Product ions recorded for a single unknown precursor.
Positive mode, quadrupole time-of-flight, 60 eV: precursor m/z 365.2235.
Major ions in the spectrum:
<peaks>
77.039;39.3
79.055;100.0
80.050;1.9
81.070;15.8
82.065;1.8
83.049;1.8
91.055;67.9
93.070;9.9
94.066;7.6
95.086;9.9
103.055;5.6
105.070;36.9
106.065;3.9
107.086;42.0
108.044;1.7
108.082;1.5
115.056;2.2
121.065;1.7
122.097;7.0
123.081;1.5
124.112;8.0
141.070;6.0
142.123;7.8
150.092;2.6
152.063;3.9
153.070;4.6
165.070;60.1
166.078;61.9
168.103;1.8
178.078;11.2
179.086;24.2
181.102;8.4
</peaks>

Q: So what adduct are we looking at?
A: [M+H]+
Q: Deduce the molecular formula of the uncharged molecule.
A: C23H28N2O2
Q: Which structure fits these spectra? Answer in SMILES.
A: c1c(CCNC(=O)N2CC3CCC2C(CO)C3)cccc1-c1ccccc1
Q: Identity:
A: N-(2-{[1,1'-biphenyl]-3-yl}ethyl)-6-(hydroxymethyl)-2-azabicyclo[2.2.2]octane-2-carboxamide
